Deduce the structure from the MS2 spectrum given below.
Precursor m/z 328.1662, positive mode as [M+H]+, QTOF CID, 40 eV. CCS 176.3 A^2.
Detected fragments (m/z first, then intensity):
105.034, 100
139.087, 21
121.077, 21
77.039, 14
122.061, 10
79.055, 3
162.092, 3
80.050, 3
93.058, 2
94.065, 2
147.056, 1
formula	C18H21N3O3
name	(2S)-N-{[6-(hydroxymethyl)pyridin-2-yl]methyl}-2-(phenylformamido)butanamide
smiles	N(Cc1cccc(CO)n1)C(=O)C(CC)NC(=O)c1ccccc1
